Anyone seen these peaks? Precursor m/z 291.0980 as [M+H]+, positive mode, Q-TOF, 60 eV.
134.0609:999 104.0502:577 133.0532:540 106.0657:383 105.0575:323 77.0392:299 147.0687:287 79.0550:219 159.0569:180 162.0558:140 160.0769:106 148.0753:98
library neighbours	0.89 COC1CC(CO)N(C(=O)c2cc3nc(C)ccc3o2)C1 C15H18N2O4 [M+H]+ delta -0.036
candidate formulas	C14H14N2O5 (+1.6 ppm), C12H11FN6O2 (-7.0 ppm), C9H20FO7P (-8.1 ppm), C7H19FN4O3S2 (+8.5 ppm), C10H20ClFO6 (-8.7 ppm); 43 CHNOPSFCl formulas within 10 ppm
formula	C14H14N2O5
groups	carboxylic acid, amide, pyridine, morpholine, furan
smiles	Cc1ccc2oc(C(=O)N3CCOC(C(=O)O)C3)cc2n1
